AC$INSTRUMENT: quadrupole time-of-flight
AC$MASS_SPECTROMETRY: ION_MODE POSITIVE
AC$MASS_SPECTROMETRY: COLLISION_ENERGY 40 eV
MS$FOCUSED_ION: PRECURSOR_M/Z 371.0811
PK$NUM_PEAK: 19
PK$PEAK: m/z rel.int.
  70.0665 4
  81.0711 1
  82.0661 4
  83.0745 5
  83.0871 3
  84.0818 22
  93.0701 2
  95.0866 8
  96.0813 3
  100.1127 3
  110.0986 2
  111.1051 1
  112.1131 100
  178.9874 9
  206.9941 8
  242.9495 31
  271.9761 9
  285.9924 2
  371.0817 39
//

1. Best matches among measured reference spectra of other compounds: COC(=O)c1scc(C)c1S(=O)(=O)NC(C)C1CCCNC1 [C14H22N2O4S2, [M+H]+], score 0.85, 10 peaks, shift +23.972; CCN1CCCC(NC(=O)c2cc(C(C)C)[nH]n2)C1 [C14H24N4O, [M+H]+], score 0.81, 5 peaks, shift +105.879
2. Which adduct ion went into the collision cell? [M+H]+
3. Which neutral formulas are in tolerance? C25H10N2O2 (-1.1 ppm), C14H18ClF3N2O2S (+2.3 ppm), C18H10N8S (-2.9 ppm); 161 CHNOPSFCl formulas within 10 ppm
4. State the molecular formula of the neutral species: C14H18ClF3N2O2S
5. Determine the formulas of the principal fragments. 242.9495 C7H3ClF3O2S+, 112.1131 C7H14N+, 84.0818 C5H10N+
6. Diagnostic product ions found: 84.0818 = tetrahydropyridinium (piperidine type)
7. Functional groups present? secondary amine; sulfonamide; benzene ring; piperidine; trifluoromethyl; aryl chloride
8. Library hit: 2-chloro-N-[1-(piperidin-3-yl)ethyl]-5-(trifluoromethyl)benzene-1-sulfonamide
9. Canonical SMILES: CC(NS(=O)(=O)c1cc(C(F)(F)F)ccc1Cl)C1CCCNC1
